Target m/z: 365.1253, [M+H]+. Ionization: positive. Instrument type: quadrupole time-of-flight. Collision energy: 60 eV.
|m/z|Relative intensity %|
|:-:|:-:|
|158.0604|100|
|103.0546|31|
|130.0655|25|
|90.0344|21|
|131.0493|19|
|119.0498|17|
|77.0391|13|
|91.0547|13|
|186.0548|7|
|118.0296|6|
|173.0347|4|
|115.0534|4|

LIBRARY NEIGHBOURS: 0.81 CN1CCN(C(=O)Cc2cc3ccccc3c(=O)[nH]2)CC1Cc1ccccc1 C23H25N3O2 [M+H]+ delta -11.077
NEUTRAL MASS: 364.1172
FORMULA: C19H16N4O4
PRECURSOR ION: C19H17N4O4+
FRAGMENTS: 158.0604 C10H8NO+; 130.0655 C9H8N+; 103.0546 C8H7+
SMILES: NC(=O)Nc1cccc(NC(=O)c2cc(-c3ccc4c(c3)CCO4)no2)c1
NAME: N-[3-(carbamoylamino)phenyl]-3-(2,3-dihydro-1-benzofuran-5-yl)-1,2-oxazole-5-carboxamide
